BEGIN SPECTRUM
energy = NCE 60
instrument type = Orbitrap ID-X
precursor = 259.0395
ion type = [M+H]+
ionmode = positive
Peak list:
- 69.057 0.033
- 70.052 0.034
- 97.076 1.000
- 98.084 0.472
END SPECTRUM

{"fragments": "98.084 C5H10N2+, 97.076 C5H9N2+, 70.052 C3H6N2+, 69.057 C4H7N+", "formula": "C11H12Cl2N2O", "class": "Benzenoids > Benzene and substituted derivatives > Halobenzenes", "smiles": "CC(Oc1c(Cl)cccc1Cl)C1=NCCN1", "name": "Lofexidine"}
